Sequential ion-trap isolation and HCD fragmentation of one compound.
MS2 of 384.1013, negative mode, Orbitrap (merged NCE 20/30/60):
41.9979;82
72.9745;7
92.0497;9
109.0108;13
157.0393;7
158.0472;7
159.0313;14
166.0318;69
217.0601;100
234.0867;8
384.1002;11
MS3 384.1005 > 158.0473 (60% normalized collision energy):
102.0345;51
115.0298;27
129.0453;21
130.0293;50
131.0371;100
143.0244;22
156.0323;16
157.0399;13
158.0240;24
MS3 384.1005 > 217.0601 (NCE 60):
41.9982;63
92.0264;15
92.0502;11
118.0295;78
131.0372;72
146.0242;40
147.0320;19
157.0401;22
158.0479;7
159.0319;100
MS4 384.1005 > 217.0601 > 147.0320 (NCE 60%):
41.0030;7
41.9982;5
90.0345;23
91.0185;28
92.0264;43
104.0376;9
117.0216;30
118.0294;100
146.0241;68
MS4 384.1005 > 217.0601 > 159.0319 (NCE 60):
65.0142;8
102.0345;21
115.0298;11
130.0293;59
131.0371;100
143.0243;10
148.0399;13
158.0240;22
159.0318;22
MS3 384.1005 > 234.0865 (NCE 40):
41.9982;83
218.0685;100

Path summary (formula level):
C19H18N3O4S- -(C8H9NOS)-> C11H9N2O3- -(C3H4NO)-> C8H5NO2-
C19H18N3O4S- -(C8H9NOS)-> C11H9N2O3- -(C2H4NO)-> C9H5NO2-
1. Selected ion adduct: [M-H]-
2. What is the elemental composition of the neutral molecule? C19H19N3O4S
3. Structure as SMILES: COc1cccc(N2CC(=O)N(NC(=O)CSc3ccccc3)CC2=O)c1
